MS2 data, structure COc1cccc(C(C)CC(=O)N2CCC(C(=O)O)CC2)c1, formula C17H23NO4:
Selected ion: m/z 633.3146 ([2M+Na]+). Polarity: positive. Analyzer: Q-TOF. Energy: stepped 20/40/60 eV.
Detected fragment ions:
strong (>30%): 328.153 [C17H23NNaO4+]
medium (5-30%): 151.097
weak (<5%): 139.097 180.099 [C8H15NNaO2+]
CCS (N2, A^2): 237.0
